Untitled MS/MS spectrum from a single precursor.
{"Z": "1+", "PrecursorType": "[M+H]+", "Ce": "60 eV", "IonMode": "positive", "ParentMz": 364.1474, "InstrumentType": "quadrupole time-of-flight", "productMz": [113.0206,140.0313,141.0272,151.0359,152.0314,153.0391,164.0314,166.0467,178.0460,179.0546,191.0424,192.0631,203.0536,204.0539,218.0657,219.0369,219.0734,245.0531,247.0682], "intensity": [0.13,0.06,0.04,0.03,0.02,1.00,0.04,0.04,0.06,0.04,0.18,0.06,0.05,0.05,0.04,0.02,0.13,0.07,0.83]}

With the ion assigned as [M+H]+, the free molecule has mass 364.1474 - 1.0073 = 363.1401.
For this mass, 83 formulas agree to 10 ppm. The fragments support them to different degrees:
C13H17N9O4 -0.6 ppm, 98%
C18H19F2N3O3 +1.9 ppm, 98%
C12H21N5O8 +3.1 ppm, 98%
Coverage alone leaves C18H19F2N3O3 and C13H17N9O4 tied. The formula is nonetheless C18H19F2N3O3 (+1.9 ppm, RDBE 10).
My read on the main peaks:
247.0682 C13H9F2N2O+, loss of C5H11NO2
245.0531 C13H7F2N2O+, loss of C5H13NO2
219.0734 C12H9F2N2+, loss of C6H11NO3
218.0657 C12H8F2N2+, loss of C6H12NO3
191.0424 C10H5F2N2+, loss of C8H15NO3
113.0206 C6H3F2+, loss of C12H17N3O3
Identified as O=C(NCC1COCCO1)c1nn(-c2ccc(F)c(F)c2)c2c1CCC2 (molecular formula C18H19F2N3O3).
